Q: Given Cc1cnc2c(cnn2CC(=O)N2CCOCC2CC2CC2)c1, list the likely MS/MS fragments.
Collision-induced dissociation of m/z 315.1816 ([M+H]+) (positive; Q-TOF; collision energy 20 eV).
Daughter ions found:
big peaks [over 30%] at m/z 146.0721 [C8H8N3+] 259.1194 [C13H15N4O2+] 315.1821 [C17H23N4O2+].
mid-size peaks [5 to 30%] at m/z 174.0671 [C9H8N3O+] 217.1092 [C11H13N4O+].
small peaks [up to 5%] at m/z 270.1500.
CCS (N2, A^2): 174.8
